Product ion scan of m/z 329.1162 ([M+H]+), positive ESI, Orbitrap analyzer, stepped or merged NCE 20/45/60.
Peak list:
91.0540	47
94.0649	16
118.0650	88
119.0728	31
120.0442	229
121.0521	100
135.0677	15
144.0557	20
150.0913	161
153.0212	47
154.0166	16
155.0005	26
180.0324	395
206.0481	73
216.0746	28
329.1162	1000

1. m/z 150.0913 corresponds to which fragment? C9H12NO+
2. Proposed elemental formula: C17H17ClN4O
3. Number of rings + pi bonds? 11
4. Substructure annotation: methoxy, aniline nitrogen, nitrile, benzene ring, pyridine, piperazine, aryl chloride
5. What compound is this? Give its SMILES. COc1ccccc1N1CCN(c2ncc(C#N)cc2Cl)CC1
